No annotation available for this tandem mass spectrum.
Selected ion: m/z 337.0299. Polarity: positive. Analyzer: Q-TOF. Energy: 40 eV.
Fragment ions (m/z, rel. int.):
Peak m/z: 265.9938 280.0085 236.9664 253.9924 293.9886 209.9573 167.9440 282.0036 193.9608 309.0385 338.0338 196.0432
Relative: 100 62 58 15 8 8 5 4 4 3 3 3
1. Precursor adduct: [M+H]+
2. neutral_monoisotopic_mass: 336.0222
3. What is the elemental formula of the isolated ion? C13H14BrN4O2+
4. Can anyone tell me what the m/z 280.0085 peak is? C11H11BrN3O+
5. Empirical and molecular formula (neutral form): C13H13BrN4O2
6. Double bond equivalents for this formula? 9
7. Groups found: lactam, aniline nitrogen, benzene ring, piperazine, pyrimidine, aryl bromide
8. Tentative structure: Cn1c(N2CCNC(=O)C2)nc2ccc(Br)cc2c1=O
